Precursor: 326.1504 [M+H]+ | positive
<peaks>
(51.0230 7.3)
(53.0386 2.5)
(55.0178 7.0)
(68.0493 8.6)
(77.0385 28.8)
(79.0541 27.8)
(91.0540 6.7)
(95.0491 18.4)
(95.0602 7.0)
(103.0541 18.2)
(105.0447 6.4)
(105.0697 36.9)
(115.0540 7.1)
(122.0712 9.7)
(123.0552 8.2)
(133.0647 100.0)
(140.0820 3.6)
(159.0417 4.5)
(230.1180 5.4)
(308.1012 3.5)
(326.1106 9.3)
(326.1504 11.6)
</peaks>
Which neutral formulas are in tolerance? C10H21ClFN7O2 (+0.6 ppm), C11H25ClN5O2P (-1.0 ppm), C18H19N3O3 (+1.5 ppm), C10H20F5N3O3 (+2.0 ppm), C16H21F2N3S (+2.1 ppm); 18 CHNOPSFCl formulas within 5 ppm. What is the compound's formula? C18H19N3O3. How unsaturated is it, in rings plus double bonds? 11. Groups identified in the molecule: amide, benzene ring, pyrrolidine. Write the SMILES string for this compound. n1ccnc(OC2CCN(C(=O)C3OCCc4ccccc43)C2)c1. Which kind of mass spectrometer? Orbitrap ID-X, MSn scans merged into one pseudo-MS2. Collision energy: stepped or merged NCE 20/30/40/60.
